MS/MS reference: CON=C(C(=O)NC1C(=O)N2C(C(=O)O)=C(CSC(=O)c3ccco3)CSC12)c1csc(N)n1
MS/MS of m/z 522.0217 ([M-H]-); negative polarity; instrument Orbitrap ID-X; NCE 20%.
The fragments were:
> 110.006:5
> 123.997:2
> 126.985:100
> 208.005:3
> 239.023:8
> 257.016:4
> 316.050:3
> 319.020:3
> 350.038:3
